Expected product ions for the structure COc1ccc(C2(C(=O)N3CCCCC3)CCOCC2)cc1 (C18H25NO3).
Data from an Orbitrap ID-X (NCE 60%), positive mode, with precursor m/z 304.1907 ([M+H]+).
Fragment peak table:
191.106 / 7 <C12H15O2+>; 173.096 / 10 <C12H13O+>; 163.075 / 17 <C10H11O2+>; 161.096 / 33 <C11H13O+>; 158.072 / 16 <C11H10O+>; 147.080 / 56 <C10H11O+>; 135.080 / 65 <C9H11O+>; 133.065 / 100 <C9H9O+>; 121.065 / 61 <C8H9O+>; 105.070 / 8 <C8H9+>; 91.054 / 15 <C7H7+>; 83.049 / 7 <C5H7O+>
